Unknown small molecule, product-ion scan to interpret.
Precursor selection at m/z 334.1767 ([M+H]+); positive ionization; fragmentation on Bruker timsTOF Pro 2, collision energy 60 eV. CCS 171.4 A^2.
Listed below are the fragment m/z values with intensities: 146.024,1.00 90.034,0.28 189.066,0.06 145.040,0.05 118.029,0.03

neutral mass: 333.1689
fragments: 189.066 C10H9N2O2+; 145.040 C8H5N2O+; 90.034 C6H4N+
formula: C17H23N3O4
smiles: COCC1CC(OC)CN1c1nc2ccccc2c(=O)n1CCO
